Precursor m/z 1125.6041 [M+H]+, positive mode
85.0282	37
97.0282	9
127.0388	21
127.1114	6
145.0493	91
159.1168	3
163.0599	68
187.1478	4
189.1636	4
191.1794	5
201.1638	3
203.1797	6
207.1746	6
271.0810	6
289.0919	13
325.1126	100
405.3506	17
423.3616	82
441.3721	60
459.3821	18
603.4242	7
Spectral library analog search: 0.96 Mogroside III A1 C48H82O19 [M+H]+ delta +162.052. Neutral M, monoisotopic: 1124.5979. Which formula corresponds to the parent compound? C54H92O24. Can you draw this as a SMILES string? C1(OCC2OC(OC(CCC(C)C3CCC4(C)C5CC=C6C(CCC(OC7OC(CO)C(O)C(O)C7O)C6(C)C)C5(C)C(O)CC34C)C(C)(C)O)C(OC3OC(CO)C(O)C(O)C3O)C(O)C2O)OC(CO)C(O)C(O)C1O. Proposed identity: Siamenoside I. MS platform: Orbitrap ID-X. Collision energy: 20% (normalized).
